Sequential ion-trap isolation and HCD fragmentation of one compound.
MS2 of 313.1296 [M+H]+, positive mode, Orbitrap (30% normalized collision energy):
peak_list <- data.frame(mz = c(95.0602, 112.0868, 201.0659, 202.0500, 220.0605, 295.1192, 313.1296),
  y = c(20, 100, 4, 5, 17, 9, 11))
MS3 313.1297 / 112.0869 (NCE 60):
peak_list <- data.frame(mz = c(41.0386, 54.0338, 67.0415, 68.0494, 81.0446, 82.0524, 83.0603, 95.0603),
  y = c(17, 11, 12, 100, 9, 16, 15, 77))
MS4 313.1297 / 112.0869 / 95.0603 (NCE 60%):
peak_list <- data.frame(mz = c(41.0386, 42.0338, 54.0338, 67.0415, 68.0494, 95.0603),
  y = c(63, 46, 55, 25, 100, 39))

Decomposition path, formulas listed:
C16H17N4O3+, minus C11H7NO3 gives C5H10N3+, minus H3N gives C5H7N2+
{"formula": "C16H16N4O3", "smiles": "COc1ccc2c(=O)c(C(=O)NCCc3cnc[nH]3)c[nH]c2c1"}
